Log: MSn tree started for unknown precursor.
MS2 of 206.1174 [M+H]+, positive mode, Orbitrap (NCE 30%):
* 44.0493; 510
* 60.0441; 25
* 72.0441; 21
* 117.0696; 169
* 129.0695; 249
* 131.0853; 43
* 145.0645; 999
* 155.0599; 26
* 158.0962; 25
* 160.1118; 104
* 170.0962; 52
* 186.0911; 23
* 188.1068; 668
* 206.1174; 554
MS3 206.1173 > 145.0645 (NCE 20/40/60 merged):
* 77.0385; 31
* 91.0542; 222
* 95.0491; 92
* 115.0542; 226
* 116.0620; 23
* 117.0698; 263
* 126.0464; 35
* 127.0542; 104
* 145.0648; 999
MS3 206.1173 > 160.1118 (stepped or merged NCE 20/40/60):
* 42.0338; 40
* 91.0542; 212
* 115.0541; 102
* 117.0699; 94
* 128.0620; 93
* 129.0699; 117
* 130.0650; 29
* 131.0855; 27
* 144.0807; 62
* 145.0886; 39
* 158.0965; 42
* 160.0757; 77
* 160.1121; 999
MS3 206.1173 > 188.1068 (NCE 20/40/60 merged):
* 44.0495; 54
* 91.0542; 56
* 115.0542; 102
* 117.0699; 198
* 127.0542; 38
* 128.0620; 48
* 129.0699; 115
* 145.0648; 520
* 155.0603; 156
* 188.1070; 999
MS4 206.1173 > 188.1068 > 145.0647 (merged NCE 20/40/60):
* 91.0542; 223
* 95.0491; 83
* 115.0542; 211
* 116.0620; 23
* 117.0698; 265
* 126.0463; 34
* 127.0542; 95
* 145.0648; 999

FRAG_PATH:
C12H16NO2+ -(C2H7NO)-> C10H9O+
C12H16NO2+ -(CH2O2)-> C11H14N+
C12H16NO2+ -(H2O)-> C12H14NO+ -(C2H5N)-> C10H9O+
{"formula": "C12H15NO2", "name": "1-methyl-4-phenylpyrrolidine-3-carboxylic acid", "smiles": "CN1CC(C(=O)O)C(c2ccccc2)C1"}
